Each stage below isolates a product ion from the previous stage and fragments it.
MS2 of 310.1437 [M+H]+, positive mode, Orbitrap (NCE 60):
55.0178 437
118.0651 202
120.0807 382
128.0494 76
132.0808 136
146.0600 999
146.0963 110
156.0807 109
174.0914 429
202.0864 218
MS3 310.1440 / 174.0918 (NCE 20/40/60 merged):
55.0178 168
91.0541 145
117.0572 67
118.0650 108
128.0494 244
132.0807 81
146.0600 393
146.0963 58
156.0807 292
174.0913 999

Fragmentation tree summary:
C19H20NO3+, minus C8H8O2 gives C11H12NO+
From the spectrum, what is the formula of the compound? C19H19NO3
Elucidated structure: c1cc(OC(=O)CCC(=O)N2CCc3ccccc32)ccc1C
What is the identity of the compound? 4-methylphenyl 4-(2,3-dihydro-1H-indol-1-yl)-4-oxobutanoate
